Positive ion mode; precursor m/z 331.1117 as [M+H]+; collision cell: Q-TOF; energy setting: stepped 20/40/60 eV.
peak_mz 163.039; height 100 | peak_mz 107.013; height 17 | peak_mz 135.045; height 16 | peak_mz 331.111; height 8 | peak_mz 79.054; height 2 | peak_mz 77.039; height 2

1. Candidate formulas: C14H19FN2O4S (-1.6 ppm), C17H18N2O3S (+1.8 ppm), C10H12F6N6 (+5.0 ppm), C15H15FN6S (-5.7 ppm); 74 CHNOPSFCl formulas within 10 ppm
2. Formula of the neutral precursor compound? C17H18N2O3S
3. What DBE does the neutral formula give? 10
4. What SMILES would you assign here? O=C(c1ccc2c(c1)OCCO2)N1CCCCC1c1nccs1
